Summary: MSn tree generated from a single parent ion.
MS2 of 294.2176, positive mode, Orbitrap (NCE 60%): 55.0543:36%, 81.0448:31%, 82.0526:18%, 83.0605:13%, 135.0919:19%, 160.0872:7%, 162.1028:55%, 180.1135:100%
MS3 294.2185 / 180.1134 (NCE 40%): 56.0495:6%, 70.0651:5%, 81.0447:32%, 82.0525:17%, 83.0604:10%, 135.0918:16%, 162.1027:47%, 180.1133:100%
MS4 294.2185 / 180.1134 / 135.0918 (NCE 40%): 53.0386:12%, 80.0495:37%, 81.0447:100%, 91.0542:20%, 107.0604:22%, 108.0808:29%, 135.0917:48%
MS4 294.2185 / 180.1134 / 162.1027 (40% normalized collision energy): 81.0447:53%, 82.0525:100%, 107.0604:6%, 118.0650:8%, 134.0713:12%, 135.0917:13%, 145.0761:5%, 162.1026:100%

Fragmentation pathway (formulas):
C16H28N3O2+, minus C7H14O gives C9H14N3O+, minus CH3NO gives C8H11N2+
C16H28N3O2+, minus C7H14O gives C9H14N3O+, minus H2O gives C9H12N3+
{"adduct": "[M+H]+", "formula": "C16H27N3O2", "smiles": "CC1CCC(n2cnc(CC(CCCN)C(=O)O)c2)CC1"}
